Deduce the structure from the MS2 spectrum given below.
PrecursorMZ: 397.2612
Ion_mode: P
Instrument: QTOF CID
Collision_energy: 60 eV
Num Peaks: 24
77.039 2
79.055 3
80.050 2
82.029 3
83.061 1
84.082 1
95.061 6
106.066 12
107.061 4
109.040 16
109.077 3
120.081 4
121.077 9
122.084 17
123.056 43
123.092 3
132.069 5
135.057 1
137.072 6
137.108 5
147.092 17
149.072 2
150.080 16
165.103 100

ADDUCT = [M+H]+
FORMULA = C23H32N4O2
SMILES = Cc1cccc(N(CC(=O)N2CCCCC2)C(=O)c2cn(C)nc2C(C)(C)C)c1
